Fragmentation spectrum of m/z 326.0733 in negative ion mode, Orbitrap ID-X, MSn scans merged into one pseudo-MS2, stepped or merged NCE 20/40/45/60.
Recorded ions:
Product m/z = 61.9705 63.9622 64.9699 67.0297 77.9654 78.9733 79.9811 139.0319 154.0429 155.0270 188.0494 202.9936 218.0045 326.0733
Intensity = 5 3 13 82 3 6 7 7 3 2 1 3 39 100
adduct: [M-H]-
formula: C14H18ClN3O2S
groups: sulfonamide; benzene ring; imidazole; aryl chloride
smiles: Cc1cc(S(=O)(=O)NCCCn2ccnc2)c(C)cc1Cl
